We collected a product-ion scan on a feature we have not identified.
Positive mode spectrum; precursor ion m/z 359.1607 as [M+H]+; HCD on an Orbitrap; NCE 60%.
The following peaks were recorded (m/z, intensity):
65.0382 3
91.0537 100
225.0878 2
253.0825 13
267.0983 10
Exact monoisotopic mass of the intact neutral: 358.1542
Which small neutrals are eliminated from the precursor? C7H8 (toluene) to 267.0983
Characteristic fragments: 91.0537 = benzyl/tropylium
Which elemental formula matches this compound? C20H18N6O
Name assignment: {2-[(4-methoxyphenyl)amino]pteridin-4-yl}benzylamine
Structure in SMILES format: c1cnc2nc(Nc3ccc(OC)cc3)nc(NCc3ccccc3)c2n1
